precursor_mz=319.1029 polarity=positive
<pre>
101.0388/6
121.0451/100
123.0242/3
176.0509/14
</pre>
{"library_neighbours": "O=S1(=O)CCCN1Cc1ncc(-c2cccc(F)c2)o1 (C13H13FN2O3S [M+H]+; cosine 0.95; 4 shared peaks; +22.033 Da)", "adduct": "[M+H]+", "neutral_mass": "318.0951", "formula": "C15H15FN4OS", "precursor_ion": "C15H16FN4OS+", "rdbe": "10", "smiles": "CCCc1nnc(SCc2ncc(-c3ccc(F)cc3)o2)[nH]1", "name": "3-({[5-(4-fluorophenyl)-1,3-oxazol-2-yl]methyl}sulfanyl)-5-propyl-4H-1,2,4-triazole", "instrument": "Bruker timsTOF Pro 2", "collision_energy": "40 eV", "ccs": "177.3"}
